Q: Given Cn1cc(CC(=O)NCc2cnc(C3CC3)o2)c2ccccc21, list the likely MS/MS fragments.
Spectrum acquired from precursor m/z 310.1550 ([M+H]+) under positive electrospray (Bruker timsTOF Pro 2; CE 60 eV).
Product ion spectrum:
m/z (Th)	Intensity
182.085	5
181.079	4
144.081	100
143.073	28
128.051	17
127.054	7
117.070	6
115.054	9
103.054	14
94.066	8
77.039	14
68.050	4
Collision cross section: 171.3
